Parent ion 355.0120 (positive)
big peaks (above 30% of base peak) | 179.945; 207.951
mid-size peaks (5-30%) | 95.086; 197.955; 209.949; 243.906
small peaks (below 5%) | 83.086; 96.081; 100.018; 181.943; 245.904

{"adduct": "[M+H]+", "formula": "C14H15BrN2O2S", "smiles": "N1(S(=O)(=O)c2ccc(C#N)c(Br)c2)CCC(C)=C(C)C1", "instrument": "Bruker timsTOF Pro 2", "collision_energy": "40 eV", "ccs": "174.4"}
